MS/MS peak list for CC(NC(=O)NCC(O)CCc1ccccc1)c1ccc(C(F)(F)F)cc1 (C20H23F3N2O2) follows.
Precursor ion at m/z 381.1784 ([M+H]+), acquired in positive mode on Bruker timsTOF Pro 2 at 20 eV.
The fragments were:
# over 30%
131.086 166.123 [C10H16NO+]
# 5 to 30%
148.113 [C10H14N+] 363.169 [C20H22F3N2O+] 381.179 [C20H24F3N2O2+]
